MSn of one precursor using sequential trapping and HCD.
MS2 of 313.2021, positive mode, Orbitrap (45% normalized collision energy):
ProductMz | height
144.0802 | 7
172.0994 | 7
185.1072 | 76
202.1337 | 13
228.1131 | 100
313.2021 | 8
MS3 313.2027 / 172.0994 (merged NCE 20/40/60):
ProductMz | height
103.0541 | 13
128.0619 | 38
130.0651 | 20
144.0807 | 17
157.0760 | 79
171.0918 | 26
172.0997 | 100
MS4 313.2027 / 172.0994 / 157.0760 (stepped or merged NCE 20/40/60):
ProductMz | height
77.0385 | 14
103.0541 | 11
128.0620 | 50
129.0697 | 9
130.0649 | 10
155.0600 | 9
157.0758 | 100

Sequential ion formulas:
C18H25N4O+, minus C7H13N2O gives C11H12N2+, minus CH3 gives C10H9N2+
Which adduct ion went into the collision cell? [M+H]+
Neutral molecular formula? C18H24N4O
Putative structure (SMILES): Cn1nccc1-c1ccc(CCNC(=O)NC2CCCC2)cc1
